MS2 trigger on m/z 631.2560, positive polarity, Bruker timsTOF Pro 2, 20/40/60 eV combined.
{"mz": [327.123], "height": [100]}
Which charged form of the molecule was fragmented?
[2M+Na]+
Which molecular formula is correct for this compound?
C15H17FN4O2
Write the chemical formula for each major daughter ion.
327.123 C15H17FN4NaO2+
